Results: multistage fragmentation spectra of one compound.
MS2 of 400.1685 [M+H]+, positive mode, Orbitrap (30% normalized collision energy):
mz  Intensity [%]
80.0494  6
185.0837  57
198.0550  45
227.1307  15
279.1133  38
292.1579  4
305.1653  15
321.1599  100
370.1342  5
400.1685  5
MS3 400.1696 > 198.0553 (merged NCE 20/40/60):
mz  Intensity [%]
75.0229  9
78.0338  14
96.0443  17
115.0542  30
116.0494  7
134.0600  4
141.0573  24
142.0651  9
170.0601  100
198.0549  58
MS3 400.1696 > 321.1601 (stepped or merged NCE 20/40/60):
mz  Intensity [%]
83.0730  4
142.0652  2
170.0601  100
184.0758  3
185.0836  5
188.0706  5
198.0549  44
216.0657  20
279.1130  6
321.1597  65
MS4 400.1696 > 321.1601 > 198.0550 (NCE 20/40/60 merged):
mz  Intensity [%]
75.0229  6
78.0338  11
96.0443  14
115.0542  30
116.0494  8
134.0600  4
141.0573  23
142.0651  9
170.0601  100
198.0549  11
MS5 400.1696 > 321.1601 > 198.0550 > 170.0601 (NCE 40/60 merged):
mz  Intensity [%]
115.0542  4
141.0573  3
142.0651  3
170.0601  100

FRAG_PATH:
C21H26N3O3S+ -(C9H18N2OS)-> C12H8NO2+
C21H26N3O3S+ -(CH5NOS)-> C20H21N2O2+ -(C8H13N)-> C12H8NO2+ -(CO)-> C11H8NO+
FORMULA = C21H25N3O3S
SMILES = CN=S1(=O)CCCC2(CCCN2C(=O)c2cccc(Oc3ccccn3)c2)C1
